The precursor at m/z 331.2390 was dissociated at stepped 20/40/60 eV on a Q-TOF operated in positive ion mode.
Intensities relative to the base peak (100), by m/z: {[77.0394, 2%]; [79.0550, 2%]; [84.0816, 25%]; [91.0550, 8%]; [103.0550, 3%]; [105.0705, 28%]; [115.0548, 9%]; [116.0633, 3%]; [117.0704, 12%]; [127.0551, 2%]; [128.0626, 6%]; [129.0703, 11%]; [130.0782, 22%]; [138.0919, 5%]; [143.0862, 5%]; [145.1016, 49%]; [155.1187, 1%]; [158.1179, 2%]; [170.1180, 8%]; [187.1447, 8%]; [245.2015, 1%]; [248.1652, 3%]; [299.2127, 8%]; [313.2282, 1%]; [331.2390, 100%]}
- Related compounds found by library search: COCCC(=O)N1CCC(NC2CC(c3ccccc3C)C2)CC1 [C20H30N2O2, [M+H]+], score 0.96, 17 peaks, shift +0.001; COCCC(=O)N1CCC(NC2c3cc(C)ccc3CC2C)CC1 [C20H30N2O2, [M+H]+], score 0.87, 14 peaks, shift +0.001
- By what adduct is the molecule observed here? [M+H]+
- What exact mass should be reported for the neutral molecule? 330.2307
- Which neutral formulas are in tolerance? C17H31FN2O3 (-0.4 ppm), C19H35ClO2 (-2.5 ppm), C20H30N2O2 (+3.0 ppm), C17H31F5 (-8.7 ppm); 13 CHNOPSFCl formulas within 10 ppm
- Candidate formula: C20H30N2O2
- Hallmark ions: 91.0550 = benzyl/tropylium; 84.0816 = tetrahydropyridinium (piperidine type)
- Report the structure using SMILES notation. COCCC(=O)N1CCC(NC2CC(c3cccc(C)c3)C2)CC1
